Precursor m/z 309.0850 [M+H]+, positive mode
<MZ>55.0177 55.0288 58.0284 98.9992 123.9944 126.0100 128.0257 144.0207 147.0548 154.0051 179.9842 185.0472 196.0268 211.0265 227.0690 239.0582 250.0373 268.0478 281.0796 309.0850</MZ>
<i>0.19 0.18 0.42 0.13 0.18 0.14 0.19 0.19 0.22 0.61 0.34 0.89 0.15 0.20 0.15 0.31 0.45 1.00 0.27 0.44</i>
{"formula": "C12H13ClN6O2", "fragments": "239.0582 C11H12ClN2O2+, 211.0265 C9H8ClN2O2+, 185.0472 C8H10ClN2O+, 179.9842 C8H3ClNO2+, 154.0051 C7H5ClNO+, 147.0548 C8H7N2O+, 58.0284 C2H4NO+, 55.0177 C3H3O+", "smiles": "c1(NC(=O)CCn2cnnn2)ccc(Cl)c(C(=O)NC)c1", "instrument": "Orbitrap ID-X", "collision_energy": "merged NCE 15/20/60"}
